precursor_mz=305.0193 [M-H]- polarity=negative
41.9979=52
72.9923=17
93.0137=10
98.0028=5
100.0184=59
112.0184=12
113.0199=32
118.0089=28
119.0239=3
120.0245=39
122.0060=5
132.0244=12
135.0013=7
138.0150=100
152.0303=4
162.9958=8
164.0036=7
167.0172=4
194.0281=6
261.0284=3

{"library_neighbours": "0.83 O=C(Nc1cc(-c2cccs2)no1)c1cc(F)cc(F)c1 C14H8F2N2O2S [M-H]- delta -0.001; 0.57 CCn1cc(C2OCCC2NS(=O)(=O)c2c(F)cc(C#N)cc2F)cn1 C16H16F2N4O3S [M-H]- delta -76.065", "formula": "C14H8F2N2O2S", "smiles": "O=C(Nc1cc(-c2ccsc2)no1)c1ccc(F)c(F)c1", "instrument": "Orbitrap ID-X", "collision_energy": "NCE 60%"}
